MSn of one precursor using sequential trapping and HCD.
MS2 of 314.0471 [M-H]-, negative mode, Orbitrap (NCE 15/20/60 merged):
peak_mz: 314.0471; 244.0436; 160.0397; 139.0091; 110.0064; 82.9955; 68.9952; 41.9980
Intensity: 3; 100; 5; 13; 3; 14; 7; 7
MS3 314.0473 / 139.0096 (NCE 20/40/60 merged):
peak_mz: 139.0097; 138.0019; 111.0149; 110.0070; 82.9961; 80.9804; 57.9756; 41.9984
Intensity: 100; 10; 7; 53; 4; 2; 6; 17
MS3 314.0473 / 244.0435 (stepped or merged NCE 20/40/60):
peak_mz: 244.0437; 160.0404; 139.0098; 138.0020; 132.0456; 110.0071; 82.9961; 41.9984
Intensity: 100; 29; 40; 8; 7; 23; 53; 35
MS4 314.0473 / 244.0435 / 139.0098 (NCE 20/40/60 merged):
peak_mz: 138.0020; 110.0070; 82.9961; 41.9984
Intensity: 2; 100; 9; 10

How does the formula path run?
C14H11F3NO2S-, minus C8H6F3O gives C6H5NOS-
C14H11F3NO2S-, minus CHF3 gives C13H10NO2S-, minus C7H5O gives C6H5NOS-
Which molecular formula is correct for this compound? C14H12F3NO2S
Structural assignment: O=C(NCC(O)(c1ccccc1)C(F)(F)F)c1ccsc1
